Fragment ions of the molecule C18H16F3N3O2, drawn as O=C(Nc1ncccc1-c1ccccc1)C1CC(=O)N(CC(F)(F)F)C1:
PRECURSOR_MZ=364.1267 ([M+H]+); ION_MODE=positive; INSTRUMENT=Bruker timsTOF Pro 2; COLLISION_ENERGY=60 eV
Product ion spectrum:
mz,INTENSITY
92.0308,10
106.0101,12
112.0373,12
127.0547,41
128.0532,13
154.0657,100
171.0923,60
207.0922,20
Ion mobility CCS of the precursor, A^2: 172.4
